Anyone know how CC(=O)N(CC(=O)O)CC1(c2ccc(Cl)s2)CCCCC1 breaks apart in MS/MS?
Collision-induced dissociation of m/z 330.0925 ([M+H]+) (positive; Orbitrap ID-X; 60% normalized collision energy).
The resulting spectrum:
(60.0440,0.04) C2H6NO+,
(76.0389,0.09) C2H6NO2+,
(88.0388,0.07) C3H6NO2+,
(95.0851,0.03) C7H11+,
(97.0102,0.13),
(130.9712,1.00) C5H4ClS+
